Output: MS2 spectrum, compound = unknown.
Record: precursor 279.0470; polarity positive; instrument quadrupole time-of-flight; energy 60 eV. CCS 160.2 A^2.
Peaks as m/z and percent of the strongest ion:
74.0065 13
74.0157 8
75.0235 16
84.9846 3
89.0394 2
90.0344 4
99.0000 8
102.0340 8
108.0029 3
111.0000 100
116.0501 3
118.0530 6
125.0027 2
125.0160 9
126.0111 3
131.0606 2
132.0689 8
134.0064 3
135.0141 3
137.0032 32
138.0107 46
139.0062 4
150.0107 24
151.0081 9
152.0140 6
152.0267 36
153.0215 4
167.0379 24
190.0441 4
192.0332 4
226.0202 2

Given [M+H]+, one obtains M = 279.0470 - 1.0073 = 278.0397 Da.
Mass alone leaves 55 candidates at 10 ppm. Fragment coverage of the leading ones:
C12H11ClN4S +1.5 ppm, 96%
C8H12FN4O2PS -1.9 ppm, 94%
C9H12ClFN4OS -2.6 ppm, 94%
C8H9F2N4O3P +6.1 ppm, 94%
Tie-break: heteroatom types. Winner C12H11ClN4S (+1.5 ppm, RDBE 9); runner-up C8H9F2N4O3P needs more element kinds.
Assigned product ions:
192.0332 C9H7ClN3+, loss of C3H5NS
190.0441 C9H8N3S+, loss of C3H4ClN
167.0379 C6H7N4S+, loss of C6H5Cl
151.0081 C5H3N4S+, loss of C7H9Cl
125.0160 C7H6Cl+, loss of C5H6N4S; chlorobenzyl
111.0000 C6H4Cl+, loss of C6H8N4S
75.0235 C6H3+, loss of C6H9ClN4S
74.0157 C6H2+, loss of C6H10ClN4S
Answer: 3-{[5-(4-chlorophenyl)-4-methyl-4H-1,2,4-triazol-3-yl]sulfanyl}propanenitrile; C12H11ClN4S; Cn1c(SCCC#N)nnc1-c1ccc(Cl)cc1
